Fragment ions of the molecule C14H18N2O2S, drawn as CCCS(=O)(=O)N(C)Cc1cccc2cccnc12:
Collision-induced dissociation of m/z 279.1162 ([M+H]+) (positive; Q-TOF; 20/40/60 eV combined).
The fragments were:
115.0548 / 11,
116.0508 / 6,
141.0580 / 12 [C10H7N+],
142.0658 / 100 [C10H8N+],
279.1173 / 9 [C14H19N2O2S+]
Collision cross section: 157.2
